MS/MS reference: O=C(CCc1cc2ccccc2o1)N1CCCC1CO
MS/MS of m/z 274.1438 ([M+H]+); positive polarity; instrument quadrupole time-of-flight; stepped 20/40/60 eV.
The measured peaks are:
strong (>30%): 102.0919 [C5H12NO+] 131.0500 [C9H7O+] 274.1445 [C16H20NO3+]
medium (5-30%): 77.0395 [C6H5+] 84.0814 [C5H10N+] 103.0548 [C8H7+] 256.1340 [C16H18NO2+]
weak (<5%): 115.0546 [C9H7+] 117.0706 [C9H9+]
